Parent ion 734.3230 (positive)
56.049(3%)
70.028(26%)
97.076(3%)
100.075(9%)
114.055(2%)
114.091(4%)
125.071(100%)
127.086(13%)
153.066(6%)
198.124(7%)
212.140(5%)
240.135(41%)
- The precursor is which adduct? [M+H]+
- Neutral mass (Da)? 733.3162
- Formula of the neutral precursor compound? C40H49Cl2N5O4
- Elemental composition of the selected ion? C40H50Cl2N5O4+
- Indicative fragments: 100.075 = methylene-morpholinium
- Present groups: amide; tertiary amine; urea; benzene ring; piperazine; morpholine; aryl chloride
- Give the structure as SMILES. CCOc1cc(C(C)(C)C)ccc1C1=NC(C)(c2ccc(Cl)cc2)C(C)(c2ccc(Cl)cc2)N1C(=O)N1CCN(CC(=O)N2CCOCC2)CC1
- MS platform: Orbitrap ID-X
- Energy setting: merged NCE 20/45/60
